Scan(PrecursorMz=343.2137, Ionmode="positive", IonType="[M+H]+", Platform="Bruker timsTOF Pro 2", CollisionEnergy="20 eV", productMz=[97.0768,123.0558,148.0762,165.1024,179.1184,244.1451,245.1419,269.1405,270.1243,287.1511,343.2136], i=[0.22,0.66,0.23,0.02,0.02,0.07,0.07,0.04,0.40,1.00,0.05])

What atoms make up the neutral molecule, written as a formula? C19H26N4O2
Please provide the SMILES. CCc1c(C(=O)NCc2cccc(NC(C)=O)c2)cnn1C(C)(C)C
